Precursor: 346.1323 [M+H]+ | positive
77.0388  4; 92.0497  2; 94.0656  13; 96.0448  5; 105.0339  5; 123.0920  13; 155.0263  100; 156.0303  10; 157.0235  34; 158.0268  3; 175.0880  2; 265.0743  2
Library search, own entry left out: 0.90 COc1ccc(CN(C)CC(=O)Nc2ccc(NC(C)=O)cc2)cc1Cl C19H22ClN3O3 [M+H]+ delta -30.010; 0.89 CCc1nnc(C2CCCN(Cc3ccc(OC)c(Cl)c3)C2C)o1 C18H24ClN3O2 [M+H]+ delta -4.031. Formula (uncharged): C18H20ClN3O2. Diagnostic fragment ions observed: 77.0388 = phenyl. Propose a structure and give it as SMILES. c1(OC)ccc(CNC2CC(=O)N(C)C2c2cccnc2)cc1Cl. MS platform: Bruker timsTOF Pro 2. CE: 40 eV. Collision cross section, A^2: 175.5.
